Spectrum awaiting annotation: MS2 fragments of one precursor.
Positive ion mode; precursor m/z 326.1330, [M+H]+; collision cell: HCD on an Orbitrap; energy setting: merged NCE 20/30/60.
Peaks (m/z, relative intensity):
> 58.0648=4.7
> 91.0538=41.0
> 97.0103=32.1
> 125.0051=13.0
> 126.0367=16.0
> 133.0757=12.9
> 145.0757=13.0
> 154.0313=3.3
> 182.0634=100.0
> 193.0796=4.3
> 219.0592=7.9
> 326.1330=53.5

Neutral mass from [M+H]+: 326.1330 - 1.0073 = 325.1257 Da.
21 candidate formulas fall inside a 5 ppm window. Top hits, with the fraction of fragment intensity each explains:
C15H20FN3O2S -0.9 ppm, 100%
C16H24NO2PS -2.5 ppm, 88%
C18H19N3OS +2.6 ppm, 100%
C8H17F2N9OS +3.8 ppm, 97%
Fragment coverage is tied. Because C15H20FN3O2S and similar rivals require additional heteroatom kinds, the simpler C18H19N3OS is chosen (+2.6 ppm; RDBE 11).
Annotated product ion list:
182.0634 C9H12NOS+, loss of C9H8N2
154.0313 C7H8NOS+, loss of C11H12N2
145.0757 C9H9N2+, loss of C9H11NOS
126.0367 C6H8NS+, loss of C12H12N2O
125.0051 C6H5OS+, loss of C12H15N3
97.0103 C5H5S+, loss of C13H15N3O
58.0648 C3H8N+, loss of C15H12N2OS
These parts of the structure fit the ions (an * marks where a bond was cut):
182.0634 *CCCNC(=O)Cc1cccs1
154.0313 *CNC(=O)Cc1cccs1
145.0757 *n1ccnc1-c1ccccc1
125.0051 *C(=O)Cc1cccs1
Note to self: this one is O=C(Cc1cccs1)NCCCn1ccnc1-c1ccccc1, C18H19N3OS.
